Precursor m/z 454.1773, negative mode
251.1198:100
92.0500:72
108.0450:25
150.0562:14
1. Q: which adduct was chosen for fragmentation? [M-H]-
2. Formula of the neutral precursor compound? C27H25N3O4
3. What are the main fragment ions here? 251.1198 C16H15N2O-; 150.0562 C8H8NO2-; 108.0450 C6H6NO-; 92.0500 C6H6N-
4. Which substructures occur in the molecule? amide, benzene ring
5. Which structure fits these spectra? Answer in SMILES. c1ccc(NC(=O)C2CCc3ccccc3N2C(=O)C2CN(C(C)=O)c3ccccc3O2)cc1
6. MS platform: Orbitrap ID-X
7. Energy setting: merged NCE 15/20/60
